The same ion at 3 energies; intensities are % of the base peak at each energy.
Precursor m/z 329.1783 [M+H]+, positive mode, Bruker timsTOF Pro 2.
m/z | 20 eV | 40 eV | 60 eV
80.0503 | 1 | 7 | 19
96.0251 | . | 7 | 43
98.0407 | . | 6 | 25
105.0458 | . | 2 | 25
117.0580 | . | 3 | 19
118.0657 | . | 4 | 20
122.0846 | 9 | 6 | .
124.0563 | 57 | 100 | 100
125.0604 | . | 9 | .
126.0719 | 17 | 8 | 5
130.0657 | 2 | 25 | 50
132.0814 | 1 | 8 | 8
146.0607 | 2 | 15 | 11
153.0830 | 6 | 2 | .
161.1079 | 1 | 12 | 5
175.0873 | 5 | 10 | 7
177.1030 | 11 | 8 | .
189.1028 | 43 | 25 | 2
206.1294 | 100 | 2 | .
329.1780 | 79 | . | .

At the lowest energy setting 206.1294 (C11H16N3O+) is the base peak; at the highest, 124.0563 (C7H7FN+) is.
Assigned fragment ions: 206.1294 C11H16N3O+; 189.1028 C11H13N2O+; 177.1030 C10H13N2O+; 146.0607 C9H8NO+; 130.0657 C9H8N+; 126.0719 C7H9FN+; 124.0563 C7H7FN+; 118.0657 C8H8N+. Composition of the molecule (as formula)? C18H21FN4O. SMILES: CC(NCC1CC(=O)N(C)C1c1ccncc1)c1cncc(F)c1.
